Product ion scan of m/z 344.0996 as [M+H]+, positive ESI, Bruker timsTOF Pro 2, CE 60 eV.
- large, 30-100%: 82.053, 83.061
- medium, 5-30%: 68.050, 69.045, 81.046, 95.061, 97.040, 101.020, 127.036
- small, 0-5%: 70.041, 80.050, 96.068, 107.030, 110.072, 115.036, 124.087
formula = C13H15F2N5O2S
groups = secondary amine, sulfonamide, benzene ring, pyrrolidine, aryl fluoride
smiles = Cc1cc(F)c(S(=O)(=O)NC2CNCC2n2ccnn2)cc1F
